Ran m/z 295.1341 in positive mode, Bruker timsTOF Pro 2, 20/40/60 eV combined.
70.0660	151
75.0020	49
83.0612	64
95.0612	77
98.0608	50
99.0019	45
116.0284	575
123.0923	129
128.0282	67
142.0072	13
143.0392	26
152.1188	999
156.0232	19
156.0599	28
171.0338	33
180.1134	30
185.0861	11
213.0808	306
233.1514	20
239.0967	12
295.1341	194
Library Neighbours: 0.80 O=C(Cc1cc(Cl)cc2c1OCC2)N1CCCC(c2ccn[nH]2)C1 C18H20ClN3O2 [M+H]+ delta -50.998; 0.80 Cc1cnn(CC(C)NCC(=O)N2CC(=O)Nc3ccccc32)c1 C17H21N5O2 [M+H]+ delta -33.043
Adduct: [M+H]+
Neutral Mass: 294.1263
Formula: C12H18N6OS
Precursor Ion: C12H19N6OS+
Fragments: 213.0808 C8H13N4OS+; 152.1188 C8H14N3+; 116.0284 C3H6N3S+
Smiles: n1nc(NC(=O)CNC(C)Cn2cc(C)cn2)sc1C
